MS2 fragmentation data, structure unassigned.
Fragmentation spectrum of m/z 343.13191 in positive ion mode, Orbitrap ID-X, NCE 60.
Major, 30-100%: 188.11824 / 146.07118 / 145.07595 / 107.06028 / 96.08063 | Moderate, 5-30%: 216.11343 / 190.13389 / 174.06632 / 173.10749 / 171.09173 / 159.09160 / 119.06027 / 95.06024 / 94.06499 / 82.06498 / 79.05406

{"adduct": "[M+H]+", "precursor_ion": "C18H20ClN4O+", "formula": "C18H19ClN4O", "groups": "urea; benzene ring; pyridine; pyrrolidine; aryl chloride", "smiles": "O=C(Nc1ccccc1Cl)N1CCC2CN(c3ccccn3)CC21"}
